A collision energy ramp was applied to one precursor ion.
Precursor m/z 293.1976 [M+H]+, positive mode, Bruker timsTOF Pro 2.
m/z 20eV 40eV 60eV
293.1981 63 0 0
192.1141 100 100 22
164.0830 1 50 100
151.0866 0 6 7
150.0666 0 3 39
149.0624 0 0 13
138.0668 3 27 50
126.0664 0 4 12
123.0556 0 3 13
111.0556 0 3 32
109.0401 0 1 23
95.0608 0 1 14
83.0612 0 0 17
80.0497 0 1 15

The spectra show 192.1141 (C10H14N3O+) as the strongest signal at low energy, with 164.0830 (C8H10N3O+) taking its place at high energy.
Question: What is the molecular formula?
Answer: C15H24N4O2
Question: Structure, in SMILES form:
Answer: CC1OCCC1NC1CCCN(c2nccn(C)c2=O)C1
